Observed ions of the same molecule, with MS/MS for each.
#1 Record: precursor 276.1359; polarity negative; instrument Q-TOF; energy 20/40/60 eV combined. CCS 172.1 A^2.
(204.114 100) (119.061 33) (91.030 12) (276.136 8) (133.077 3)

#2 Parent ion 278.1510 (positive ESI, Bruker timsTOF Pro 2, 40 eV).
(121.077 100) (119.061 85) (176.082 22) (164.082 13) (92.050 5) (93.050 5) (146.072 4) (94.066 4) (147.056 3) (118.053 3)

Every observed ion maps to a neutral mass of 277.1432 from 276.1359 as [M-H]-; 277.1437 from 278.1510 as [M+H]+.
Question: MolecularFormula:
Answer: C14H19N3O3
Question: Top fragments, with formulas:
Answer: from the [M-H]- precursor, 204.114 C11H14N3O-, 119.061 C7H7N2-, 91.030 C5H3N2-
Question: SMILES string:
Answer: CC(C)N(CCC(=O)O)C(=O)c1ccnc(C2CC2)n1
